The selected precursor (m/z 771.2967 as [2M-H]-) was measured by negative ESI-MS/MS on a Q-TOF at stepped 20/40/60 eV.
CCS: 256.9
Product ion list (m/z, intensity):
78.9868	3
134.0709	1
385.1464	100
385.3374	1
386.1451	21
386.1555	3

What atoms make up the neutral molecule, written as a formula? C18H22N6O2S
Precursor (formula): C36H43N12O4S2-
Key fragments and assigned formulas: 78.9868 CH3O2S-
Translate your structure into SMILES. Cc1ccc2ncnc(N3CCCC(c4n[nH]cc4NS(C)(=O)=O)C3)c2c1
